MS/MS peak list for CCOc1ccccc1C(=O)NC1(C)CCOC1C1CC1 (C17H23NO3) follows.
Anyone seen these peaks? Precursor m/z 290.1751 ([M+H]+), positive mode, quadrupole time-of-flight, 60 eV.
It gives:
mass/charge,RelativeIntensity
65.0390,171
77.0389,290
79.0544,61
91.0545,175
93.0339,482
103.0545,194
121.0289,1000
131.0495,179
CCS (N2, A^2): 165.8
